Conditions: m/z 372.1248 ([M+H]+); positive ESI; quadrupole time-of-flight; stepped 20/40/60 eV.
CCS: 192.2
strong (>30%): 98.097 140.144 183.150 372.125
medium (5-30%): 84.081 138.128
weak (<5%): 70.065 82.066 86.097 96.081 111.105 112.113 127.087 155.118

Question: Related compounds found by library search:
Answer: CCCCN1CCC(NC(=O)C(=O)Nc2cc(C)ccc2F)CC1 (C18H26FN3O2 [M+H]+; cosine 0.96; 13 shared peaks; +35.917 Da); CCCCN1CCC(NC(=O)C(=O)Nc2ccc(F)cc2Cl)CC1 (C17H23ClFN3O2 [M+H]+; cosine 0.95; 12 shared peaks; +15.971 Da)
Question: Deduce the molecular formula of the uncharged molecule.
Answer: C17H23Cl2N3O2
Question: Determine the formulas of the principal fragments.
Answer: 183.150 C10H19N2O+, 140.144 C9H18N+, 138.128 C9H16N+, 98.097 C6H12N+, 84.081 C5H10N+
Question: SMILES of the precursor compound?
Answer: CCCCN1CCC(NC(=O)C(=O)Nc2ccc(Cl)cc2Cl)CC1
